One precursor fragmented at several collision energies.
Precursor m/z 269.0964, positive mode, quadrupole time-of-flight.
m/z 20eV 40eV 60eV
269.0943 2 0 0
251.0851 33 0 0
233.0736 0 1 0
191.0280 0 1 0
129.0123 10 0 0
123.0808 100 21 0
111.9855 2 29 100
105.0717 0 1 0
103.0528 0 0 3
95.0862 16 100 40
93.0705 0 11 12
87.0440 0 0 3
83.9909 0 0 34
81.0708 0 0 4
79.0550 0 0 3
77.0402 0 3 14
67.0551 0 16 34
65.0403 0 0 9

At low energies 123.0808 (C8H11O+) dominates the spectrum; 111.9855 (C4H2NOS+) does so at high energies.
Ionization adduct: [M+H]+. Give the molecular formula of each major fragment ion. 251.0851 C12H15N2O2S+, 123.0808 C8H11O+, 111.9855 C4H2NOS+, 95.0862 C7H11+, 93.0705 C7H9+, 83.9909 C3H2NS+, 77.0402 C6H5+, 67.0551 C5H7+. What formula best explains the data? C12H16N2O3S. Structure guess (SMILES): O=C(NC1CCCCCC1C(=O)O)c1cscn1.
